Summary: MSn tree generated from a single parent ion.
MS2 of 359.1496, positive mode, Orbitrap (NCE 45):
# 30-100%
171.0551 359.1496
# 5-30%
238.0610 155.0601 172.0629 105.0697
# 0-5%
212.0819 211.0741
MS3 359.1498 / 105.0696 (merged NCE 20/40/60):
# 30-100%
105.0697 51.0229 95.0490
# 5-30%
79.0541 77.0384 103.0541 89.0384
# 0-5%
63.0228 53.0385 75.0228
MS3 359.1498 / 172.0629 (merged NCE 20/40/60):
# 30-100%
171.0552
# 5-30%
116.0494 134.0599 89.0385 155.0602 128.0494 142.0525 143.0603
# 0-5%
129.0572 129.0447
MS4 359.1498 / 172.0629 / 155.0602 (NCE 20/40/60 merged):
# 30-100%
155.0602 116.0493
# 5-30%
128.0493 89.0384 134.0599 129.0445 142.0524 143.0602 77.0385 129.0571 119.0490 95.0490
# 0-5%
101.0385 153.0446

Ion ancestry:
C21H19N4O2+, minus C13H10N4O2 gives C8H9+
{"adduct": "[M+H]+", "formula": "C21H18N4O2", "smiles": "O=C(Cc1nnc(-c2ccc3ncccc3c2)o1)NCCc1ccccc1"}
